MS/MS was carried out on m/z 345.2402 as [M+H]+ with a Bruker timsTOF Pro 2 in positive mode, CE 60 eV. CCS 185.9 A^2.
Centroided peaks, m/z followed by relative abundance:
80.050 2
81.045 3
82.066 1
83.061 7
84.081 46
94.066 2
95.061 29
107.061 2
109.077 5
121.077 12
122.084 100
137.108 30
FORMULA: C18H28N6O
GROUPS: amide, tertiary amine, piperidine, pyrazole
SMILES: CNC(=O)c1ccn(C2CCCN(Cc3c[nH]nc3C(C)(C)C)C2)n1
NAME: 1-{1-[(3-tert-butyl-1H-pyrazol-4-yl)methyl]piperidin-3-yl}-N-methyl-1H-pyrazole-3-carboxamide
